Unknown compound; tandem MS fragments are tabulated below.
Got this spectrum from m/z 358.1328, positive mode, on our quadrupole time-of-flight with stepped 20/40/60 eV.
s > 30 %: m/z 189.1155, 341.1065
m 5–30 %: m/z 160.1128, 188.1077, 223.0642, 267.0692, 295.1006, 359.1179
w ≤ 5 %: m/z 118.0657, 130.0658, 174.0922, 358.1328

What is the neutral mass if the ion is [M+H]+? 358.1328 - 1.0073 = 357.1255 Da.
formula_candidates=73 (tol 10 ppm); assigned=C19H20ClN3O2; error=+3.1 ppm; rdbe=11
With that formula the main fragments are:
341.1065 C19H18ClN2O2+, loss of ammonia (H3N)
295.1006 C18H16ClN2+, loss of CH5NO2
267.0692 C16H12ClN2+, loss of C3H9NO2
223.0642 C11H12ClN2O+, loss of C8H9NO
188.1077 C12H14NO+, loss of C7H7ClN2O
174.0922 C11H12NO+, loss of C8H9ClN2O
160.1128 C11H14N+, loss of C8H7ClN2O2
Substructures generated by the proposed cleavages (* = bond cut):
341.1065 *C(=O)c1cc(NC2CCCN(c3ccccc3C)C2=O)ccc1Cl
188.1077 *C1CCCN(c2ccccc2C)C1=O
Formula C19H20ClN3O2 - structure Cc1ccccc1N1CCCC(Nc2ccc(Cl)c(C(N)=O)c2)C1=O.
